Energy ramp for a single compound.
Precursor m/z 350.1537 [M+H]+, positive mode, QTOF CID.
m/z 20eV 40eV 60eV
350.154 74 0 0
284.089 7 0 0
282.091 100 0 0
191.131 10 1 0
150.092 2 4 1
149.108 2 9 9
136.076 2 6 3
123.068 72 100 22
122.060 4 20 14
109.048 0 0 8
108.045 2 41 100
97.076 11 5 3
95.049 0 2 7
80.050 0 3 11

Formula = C17H23N3O3S
Smiles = CC(C1CC1)N(c1ccc(OC)cc1)S(=O)(=O)c1cn(C)c(C)n1
